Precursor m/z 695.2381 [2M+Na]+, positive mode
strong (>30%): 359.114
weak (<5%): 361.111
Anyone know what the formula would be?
C17H21ClN2O3
Which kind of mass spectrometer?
Bruker timsTOF Pro 2
Energy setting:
40 eV
CCS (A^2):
249.3
